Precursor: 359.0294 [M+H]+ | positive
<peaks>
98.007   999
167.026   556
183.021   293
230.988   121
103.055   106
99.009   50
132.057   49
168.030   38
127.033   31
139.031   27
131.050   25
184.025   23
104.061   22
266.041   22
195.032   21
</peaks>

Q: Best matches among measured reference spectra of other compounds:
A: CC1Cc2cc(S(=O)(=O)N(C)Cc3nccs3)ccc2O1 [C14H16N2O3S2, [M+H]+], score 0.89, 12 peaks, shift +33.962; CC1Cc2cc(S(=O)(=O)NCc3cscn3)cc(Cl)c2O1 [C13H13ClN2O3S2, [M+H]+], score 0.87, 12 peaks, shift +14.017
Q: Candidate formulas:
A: C14H15ClN2O3S2 (+2.4 ppm), C12H11FN4O4S2 (+4.3 ppm), C14H7ClF4N4O (-6.5 ppm), C10H16F5O2PS2 (-7.9 ppm); 172 CHNOPSFCl formulas within 10 ppm
Q: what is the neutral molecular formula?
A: C14H15ClN2O3S2
Q: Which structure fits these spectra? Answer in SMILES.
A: c1(CN(C)S(=O)(=O)c2cc(Cl)c3c(c2)CC(C)O3)nccs1
Q: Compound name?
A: 7-chloro-N,2-dimethyl-N-[(1,3-thiazol-2-yl)methyl]-2,3-dihydro-1-benzofuran-5-sulfonamide
Q: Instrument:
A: Bruker timsTOF Pro 2
Q: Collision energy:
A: 40 eV
Q: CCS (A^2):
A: 183.3
